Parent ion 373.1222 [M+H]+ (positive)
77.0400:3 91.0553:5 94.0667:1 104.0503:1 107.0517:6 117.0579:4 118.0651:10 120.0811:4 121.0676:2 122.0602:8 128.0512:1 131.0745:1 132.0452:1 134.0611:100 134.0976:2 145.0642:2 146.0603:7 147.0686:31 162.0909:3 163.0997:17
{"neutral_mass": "372.1144", "candidate_formulas": "C19H20N2O4S (+1.5 ppm), C8H20ClF3N6O5 (+3.6 ppm), C14H18F2N6O2S (-8.3 ppm); 127 CHNOPSFCl formulas within 10 ppm", "formula": "C19H20N2O4S", "fragments": "163.0997 C10H13NO+; 147.0686 C9H9NO+; 134.0611 C8H8NO+", "diagnostic_ions": "91.0553 = benzyl/tropylium, 77.0400 = phenyl", "smiles": "Cc1ccc2c(c1)N(S(=O)(=O)c1ccc3c(c1)CC(=O)N3C)CC(C)O2", "instrument": "Bruker timsTOF Pro 2", "collision_energy": "60 eV", "ccs": "191.2"}
